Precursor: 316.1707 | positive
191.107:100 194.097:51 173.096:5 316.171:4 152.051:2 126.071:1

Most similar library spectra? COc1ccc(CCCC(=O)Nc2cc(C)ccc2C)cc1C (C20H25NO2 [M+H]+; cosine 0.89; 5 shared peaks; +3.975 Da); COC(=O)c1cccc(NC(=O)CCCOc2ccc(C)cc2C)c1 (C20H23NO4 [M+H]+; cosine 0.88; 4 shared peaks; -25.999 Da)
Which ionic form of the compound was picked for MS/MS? [M+H]+
Possible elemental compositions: C19H22FNO2 (-0.1 ppm), C11H24ClF2N5O (-1.0 ppm), C13H28Cl2FN3 (-3.2 ppm); 14 CHNOPSFCl formulas within 5 ppm
Give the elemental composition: C19H22FNO2
Determine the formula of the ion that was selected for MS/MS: C19H23FNO2+
What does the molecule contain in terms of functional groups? amide, methoxy, benzene ring, aryl fluoride
Report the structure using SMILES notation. COc1ccc(CCCC(=O)Nc2cccc(F)c2C)c(C)c1
Which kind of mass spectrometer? Orbitrap ID-X
Which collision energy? NCE 20
